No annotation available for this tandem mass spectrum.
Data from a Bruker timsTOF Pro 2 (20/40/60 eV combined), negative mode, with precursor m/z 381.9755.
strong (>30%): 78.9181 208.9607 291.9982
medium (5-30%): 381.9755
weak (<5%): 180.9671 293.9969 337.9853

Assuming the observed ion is [M-H]-, M is 381.9755 + 1.0073 = 382.9828 Da.
Allowing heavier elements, C15H14BrNO4S fits at +0.2 ppm (RDBE 9).
Major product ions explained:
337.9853 C14H13BrNO2S-, loss of carbon dioxide (CO2)
291.9982 C13H11BrNO2-, loss of C2H2O2S
208.9607 C9H6BrO-, loss of C6H7NO3S
78.9181 Br-, loss of C15H13NO4S; bromide
Bond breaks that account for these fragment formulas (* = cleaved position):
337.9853 *C1(NC(=O)c2oc3ccc(Br)cc3c2C)CCSC1
208.9607 *c1oc2ccc(Br)cc2c1C
What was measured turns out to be Cc1c(C(=O)NC2(C(=O)O)CCSC2)oc2ccc(Br)cc12, i.e. C15H14BrNO4S.
